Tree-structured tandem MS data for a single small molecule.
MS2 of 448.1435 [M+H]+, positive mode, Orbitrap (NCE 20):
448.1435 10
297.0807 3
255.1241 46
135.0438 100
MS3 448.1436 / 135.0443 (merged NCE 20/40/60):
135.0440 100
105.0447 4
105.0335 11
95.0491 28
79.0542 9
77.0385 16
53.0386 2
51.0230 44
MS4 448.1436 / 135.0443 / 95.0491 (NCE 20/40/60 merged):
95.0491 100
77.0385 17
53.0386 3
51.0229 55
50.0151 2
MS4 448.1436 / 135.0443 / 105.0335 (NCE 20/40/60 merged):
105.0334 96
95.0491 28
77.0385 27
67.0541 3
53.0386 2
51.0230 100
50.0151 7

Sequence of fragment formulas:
C23H22N5O3S+, minus C15H15N5OS gives C8H7O2+, minus C2O gives C6H7O+
C23H22N5O3S+, minus C15H15N5OS gives C8H7O2+, minus CH2O gives C7H5O+
formula	C23H21N5O3S
class	Diazinanes / Piperazines
smiles	S=C(NCc1ccc2c(c1)OCO2)N1CCN(c2ncnc3c2oc2ccccc23)CC1
name	Amuvatinib
